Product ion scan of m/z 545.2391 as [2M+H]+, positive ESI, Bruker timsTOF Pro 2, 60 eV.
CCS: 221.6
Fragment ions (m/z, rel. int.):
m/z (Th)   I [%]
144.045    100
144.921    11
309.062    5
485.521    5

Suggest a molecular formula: C15H16N2O3. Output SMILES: O=C(O)CC1CCCN1C(=O)c1ccc2[nH]ccc2c1. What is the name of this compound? 2-[1-(1H-indole-5-carbonyl)pyrrolidin-2-yl]acetic acid.
